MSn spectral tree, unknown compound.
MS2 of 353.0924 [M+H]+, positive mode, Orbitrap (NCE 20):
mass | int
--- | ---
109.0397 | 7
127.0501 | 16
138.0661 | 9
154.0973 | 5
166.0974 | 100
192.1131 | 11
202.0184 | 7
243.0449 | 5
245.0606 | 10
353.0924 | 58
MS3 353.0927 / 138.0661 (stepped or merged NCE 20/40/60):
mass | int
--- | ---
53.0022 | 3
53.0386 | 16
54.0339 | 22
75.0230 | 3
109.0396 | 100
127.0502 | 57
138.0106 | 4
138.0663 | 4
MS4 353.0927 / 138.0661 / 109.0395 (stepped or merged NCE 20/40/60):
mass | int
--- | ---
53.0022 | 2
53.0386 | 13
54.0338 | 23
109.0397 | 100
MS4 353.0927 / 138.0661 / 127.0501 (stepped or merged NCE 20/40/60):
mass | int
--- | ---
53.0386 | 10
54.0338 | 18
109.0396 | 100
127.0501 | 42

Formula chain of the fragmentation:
C16H19Cl2N4O+, minus C10H11Cl2N gives C6H8N3O+, minus CH3N gives C5H5N2O+
FORMULA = C16H18Cl2N4O
SMILES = Cc1cc(C(=O)N2CCCN(c3ccc(Cl)c(Cl)c3)CC2)n[nH]1
